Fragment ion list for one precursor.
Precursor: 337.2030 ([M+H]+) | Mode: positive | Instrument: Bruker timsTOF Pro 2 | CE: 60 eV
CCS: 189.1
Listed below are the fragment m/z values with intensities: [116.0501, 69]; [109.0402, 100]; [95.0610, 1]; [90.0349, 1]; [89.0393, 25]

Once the [M+H]+ adduct is accounted for, M = 337.2030 - 1.0073 = 336.1957 Da.
formula_candidates=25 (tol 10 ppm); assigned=C20H24N4O; error=+2.1 ppm; rdbe=11
How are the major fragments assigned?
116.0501 C8H6N+, loss of C12H19N3O
109.0402 C5H5N2O+, loss of C15H20N2
89.0393 C7H5+, loss of C13H20N4O
Identified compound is 1-tert-butyl-N-[(3-cyanophenyl)methyl]-5-methyl-N-(prop-2-en-1-yl)-1H-pyrazole-3-carboxamide; C20H24N4O; C=CCN(Cc1cccc(C#N)c1)C(=O)c1cc(C)n(C(C)(C)C)n1
